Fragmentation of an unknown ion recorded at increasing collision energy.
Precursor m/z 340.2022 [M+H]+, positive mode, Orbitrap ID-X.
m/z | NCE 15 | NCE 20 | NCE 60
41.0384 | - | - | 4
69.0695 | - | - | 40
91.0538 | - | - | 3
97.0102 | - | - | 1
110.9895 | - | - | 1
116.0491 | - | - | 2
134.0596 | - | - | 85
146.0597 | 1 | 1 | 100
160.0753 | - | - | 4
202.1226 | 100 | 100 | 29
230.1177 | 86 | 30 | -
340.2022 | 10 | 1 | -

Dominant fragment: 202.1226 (C13H16NO+) at low energy, 146.0597 (C9H8NO+) at high energy.
1. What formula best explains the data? C20H25N3O2
2. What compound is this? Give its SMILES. CCC(C)C(C(=O)NCCn1cccc1)N1Cc2ccccc2C1=O
